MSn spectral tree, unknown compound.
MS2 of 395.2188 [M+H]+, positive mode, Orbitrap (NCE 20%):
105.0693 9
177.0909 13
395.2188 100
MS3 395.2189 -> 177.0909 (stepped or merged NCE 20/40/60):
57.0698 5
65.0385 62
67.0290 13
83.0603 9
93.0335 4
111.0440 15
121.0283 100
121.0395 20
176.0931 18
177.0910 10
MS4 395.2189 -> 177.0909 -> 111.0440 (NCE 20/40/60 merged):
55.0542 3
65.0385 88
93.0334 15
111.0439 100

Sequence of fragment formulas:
C21H27N6O2+ -(C10H14N6)-> C11H13O2+
1. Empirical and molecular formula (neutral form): C21H26N6O2
2. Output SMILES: c1(OCCCC)ccc(C(=O)NCCNc2cc(-n3ccnc3C)ncn2)cc1
